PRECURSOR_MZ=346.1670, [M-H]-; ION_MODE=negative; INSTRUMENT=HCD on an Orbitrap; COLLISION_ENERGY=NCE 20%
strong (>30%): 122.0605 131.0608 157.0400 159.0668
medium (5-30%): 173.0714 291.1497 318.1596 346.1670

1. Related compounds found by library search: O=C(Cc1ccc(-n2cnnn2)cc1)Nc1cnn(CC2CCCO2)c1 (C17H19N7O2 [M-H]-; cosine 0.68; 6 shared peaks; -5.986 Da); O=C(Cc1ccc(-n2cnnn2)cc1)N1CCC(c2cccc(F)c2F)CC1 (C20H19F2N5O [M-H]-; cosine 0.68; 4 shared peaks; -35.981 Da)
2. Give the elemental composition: C20H21N5O
3. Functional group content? amide; benzene ring
4. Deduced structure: CC1(c2ccccc2)CC(NC(=O)Cc2ccc(-n3cnnn3)cc2)C1
